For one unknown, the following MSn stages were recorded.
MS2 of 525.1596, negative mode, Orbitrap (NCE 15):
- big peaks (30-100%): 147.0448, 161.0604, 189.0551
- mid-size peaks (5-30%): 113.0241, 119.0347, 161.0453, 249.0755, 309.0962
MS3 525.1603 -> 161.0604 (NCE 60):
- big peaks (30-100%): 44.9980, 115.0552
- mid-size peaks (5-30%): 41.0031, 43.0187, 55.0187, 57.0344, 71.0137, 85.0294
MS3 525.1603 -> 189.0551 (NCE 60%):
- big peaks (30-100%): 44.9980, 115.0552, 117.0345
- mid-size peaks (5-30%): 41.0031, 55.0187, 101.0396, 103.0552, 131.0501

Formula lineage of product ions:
C24H29O13- -(C14H20O11)-> C10H9O2-
C24H29O13- -(C13H20O10)-> C11H9O3-
Q: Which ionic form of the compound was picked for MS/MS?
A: [M+HCOO]-
Q: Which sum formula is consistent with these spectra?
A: C23H28O11
Q: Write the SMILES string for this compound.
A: COC(=O)C1=CC(O)C(O)C(OC2OC(COC(=O)C=Cc3ccccc3)C(O)C(O)C2O)C1
